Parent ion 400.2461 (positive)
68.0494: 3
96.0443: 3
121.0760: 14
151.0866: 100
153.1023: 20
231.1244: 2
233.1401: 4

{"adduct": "[M+H]+", "candidate_formulas": "C20H29N7O2 (+1.4 ppm), C12H33N9O4S (+3.0 ppm), C19H39ClFNO2S (+3.5 ppm), C16H37N3O6S (-3.7 ppm); 24 CHNOPSFCl formulas within 5 ppm", "formula": "C20H29N7O2", "fragments": "233.1401 C12H17N4O+; 153.1023 C8H13N2O+; 151.0866 C8H11N2O+; 121.0760 C7H9N2+", "smiles": "CNC(=O)c1nc(C)c(C)c(N2CCC(NCc3nn(C)c4c3COCC4)C2)n1", "instrument": "Orbitrap ID-X", "collision_energy": "NCE 45%"}
